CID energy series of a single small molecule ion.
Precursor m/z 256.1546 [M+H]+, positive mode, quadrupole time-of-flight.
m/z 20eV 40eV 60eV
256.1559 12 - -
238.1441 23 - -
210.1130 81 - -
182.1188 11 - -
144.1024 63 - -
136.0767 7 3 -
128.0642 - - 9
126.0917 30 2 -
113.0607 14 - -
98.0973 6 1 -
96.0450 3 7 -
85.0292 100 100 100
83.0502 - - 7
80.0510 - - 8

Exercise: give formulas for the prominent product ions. 238.1441 C13H20NO3+; 210.1130 C11H16NO3+; 182.1188 C10H16NO2+; 144.1024 C7H14NO2+; 126.0917 C7H12NO+; 113.0607 C6H9O2+; 85.0292 C4H5O2+. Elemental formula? C13H21NO4. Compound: 3-[N-cyclopropyl-1-(2-ethoxycyclopropyl)formamido]-2-methylpropanoic acid. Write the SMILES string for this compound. C1(N(CC(C)C(=O)O)C(=O)C2CC2OCC)CC1.
